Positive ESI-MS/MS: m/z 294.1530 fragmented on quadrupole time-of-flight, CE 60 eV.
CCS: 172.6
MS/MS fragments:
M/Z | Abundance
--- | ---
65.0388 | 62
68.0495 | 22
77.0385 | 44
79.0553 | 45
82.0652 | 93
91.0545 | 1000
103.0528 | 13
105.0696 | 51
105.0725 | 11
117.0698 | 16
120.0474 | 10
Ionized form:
[M+H-H2O]+
Suggest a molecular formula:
C16H25NO3S
Which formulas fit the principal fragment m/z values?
105.0696 C8H9+, 91.0545 C7H7+, 82.0652 C5H8N+, 79.0553 C6H7+, 77.0385 C6H5+, 65.0388 C5H5+
What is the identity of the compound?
1-[4-(3-methylbutyl)benzenesulfonyl]piperidin-4-ol
Report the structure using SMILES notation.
CC(C)CCc1ccc(S(=O)(=O)N2CCC(O)CC2)cc1
